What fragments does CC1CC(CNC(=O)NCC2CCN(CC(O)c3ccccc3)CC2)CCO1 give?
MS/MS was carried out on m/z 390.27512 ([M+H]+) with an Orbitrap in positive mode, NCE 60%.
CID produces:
Strong (above 30% of base peak): [243.14899	105.06945]
Medium (5-30%): [200.14275	98.09643	95.08538]
